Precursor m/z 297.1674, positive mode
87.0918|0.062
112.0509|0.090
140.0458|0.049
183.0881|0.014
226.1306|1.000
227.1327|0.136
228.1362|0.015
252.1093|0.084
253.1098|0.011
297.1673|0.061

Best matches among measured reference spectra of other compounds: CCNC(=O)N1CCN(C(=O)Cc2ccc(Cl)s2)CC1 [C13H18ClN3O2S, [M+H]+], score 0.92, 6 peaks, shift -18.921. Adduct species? [M+H]+. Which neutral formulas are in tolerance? C20H24S (+0.9 ppm), C12H20N6O3 (+1.5 ppm), C13H29O3PS (+8.9 ppm); 21 CHNOPSFCl formulas within 10 ppm. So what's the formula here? C12H20N6O3. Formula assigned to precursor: C12H21N6O3+. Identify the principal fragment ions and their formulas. 252.1093 C10H14N5O3+, 226.1306 C9H16N5O2+, 112.0509 C4H6N3O+. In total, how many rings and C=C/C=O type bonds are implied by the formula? 6. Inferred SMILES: CCNC(=O)N1CCN(C(=O)Cn2ncn(C)c2=O)CC1. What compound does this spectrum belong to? N-ethyl-4-[2-(4-methyl-5-oxo-4,5-dihydro-1H-1,2,4-triazol-1-yl)acetyl]piperazine-1-carboxamide. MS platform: Bruker timsTOF Pro 2. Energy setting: 20 eV. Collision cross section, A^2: 159.0.
